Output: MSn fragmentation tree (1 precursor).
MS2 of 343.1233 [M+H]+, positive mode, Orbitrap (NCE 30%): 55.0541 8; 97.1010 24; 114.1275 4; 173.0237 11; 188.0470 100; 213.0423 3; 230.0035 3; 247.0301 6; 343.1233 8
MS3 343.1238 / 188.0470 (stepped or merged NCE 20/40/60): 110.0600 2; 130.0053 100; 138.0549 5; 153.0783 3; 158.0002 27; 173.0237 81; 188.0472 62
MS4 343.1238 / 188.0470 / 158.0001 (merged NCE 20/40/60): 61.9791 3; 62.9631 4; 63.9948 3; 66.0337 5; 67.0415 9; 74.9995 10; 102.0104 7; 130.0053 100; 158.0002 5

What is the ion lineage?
C16H24ClN2O2S+, minus C8H13NS gives C8H11ClNO2+, minus C2H6 gives C6H5ClNO2+
- Formula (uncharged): C16H23ClN2O2S
- Which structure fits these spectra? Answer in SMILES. COc1cc(NC(=S)NC2CCCCCC2)c(OC)cc1Cl
